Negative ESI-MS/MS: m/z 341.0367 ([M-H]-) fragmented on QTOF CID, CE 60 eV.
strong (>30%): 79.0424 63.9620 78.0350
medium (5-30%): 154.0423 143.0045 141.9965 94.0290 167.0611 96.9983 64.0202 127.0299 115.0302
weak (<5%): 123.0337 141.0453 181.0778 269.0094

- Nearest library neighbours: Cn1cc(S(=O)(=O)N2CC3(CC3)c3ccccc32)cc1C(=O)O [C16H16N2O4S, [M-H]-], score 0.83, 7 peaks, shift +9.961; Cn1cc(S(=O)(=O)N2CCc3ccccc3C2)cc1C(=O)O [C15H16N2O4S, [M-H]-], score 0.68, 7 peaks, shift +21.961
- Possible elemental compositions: C14H15ClN2O4S (-0.4 ppm), C10H5F3N8O3 (+0.9 ppm), C16H11F4O2P (+2.0 ppm), C8H15Cl2F3N4O3 (-9.8 ppm); 129 CHNOPSFCl formulas within 10 ppm
- Elemental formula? C14H15ClN2O4S
- Anyone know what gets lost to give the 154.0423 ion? C6H5NO4S
- What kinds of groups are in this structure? carboxylic acid, aniline nitrogen, sulfonamide, benzene ring, aryl chloride
- What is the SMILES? CCN(c1ccccc1Cl)S(=O)(=O)c1cc(C(=O)O)n(C)c1
